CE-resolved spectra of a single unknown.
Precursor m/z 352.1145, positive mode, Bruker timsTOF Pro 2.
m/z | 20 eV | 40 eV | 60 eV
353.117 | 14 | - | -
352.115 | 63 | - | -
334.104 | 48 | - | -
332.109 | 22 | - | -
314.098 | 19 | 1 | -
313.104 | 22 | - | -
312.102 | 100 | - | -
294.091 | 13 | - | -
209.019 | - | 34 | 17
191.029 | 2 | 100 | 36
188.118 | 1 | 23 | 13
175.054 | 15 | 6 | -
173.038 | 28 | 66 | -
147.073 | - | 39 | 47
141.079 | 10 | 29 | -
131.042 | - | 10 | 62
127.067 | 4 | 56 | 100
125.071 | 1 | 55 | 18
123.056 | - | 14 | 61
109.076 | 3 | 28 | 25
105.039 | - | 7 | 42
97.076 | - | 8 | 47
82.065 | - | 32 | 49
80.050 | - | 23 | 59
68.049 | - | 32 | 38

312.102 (C13H18N3O4S+) is most intense at low collision energy but is overtaken by 127.067 (C6H8FN2+) at high collision energy.
adduct	[M+H]+
fragments	334.104 C13H18F2N3O3S+, 332.109 C13H19FN3O4S+, 312.102 C13H18N3O4S+, 294.091 C13H16N3O3S+, 209.019 C6H7F2N2O2S+, 173.038 C6H9N2O2S+, 147.073 C6H9F2N2+, 141.079 C7H11NO2+
formula	C13H19F2N3O4S
smiles	Cc1nn(C)c(S(=O)(=O)N2CCCC(CC(=O)O)C2)c1C(F)F
